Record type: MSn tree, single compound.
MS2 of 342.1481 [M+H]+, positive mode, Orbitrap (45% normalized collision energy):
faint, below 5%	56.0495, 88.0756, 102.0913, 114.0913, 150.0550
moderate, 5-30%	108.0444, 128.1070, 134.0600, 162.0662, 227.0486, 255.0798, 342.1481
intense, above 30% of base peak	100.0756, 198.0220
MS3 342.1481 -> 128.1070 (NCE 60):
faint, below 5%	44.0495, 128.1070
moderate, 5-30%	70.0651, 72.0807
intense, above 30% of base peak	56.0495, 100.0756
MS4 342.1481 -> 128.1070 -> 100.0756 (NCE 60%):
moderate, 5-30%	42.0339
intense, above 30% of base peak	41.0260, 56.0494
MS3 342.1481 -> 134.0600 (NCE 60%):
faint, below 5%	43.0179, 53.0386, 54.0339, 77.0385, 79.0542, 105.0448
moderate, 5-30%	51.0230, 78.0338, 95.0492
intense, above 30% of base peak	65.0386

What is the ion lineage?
C15H24N3O4S+ -(C8H10N2O3S)-> C7H14NO+ -(C2H4)-> C5H10NO+
C15H24N3O4S+ -(C7H16N2O3S)-> C8H8NO+
formula: C15H23N3O4S
smiles: CC(=O)Nc1ccc(S(=O)(=O)NCCCN2CCOCC2)cc1
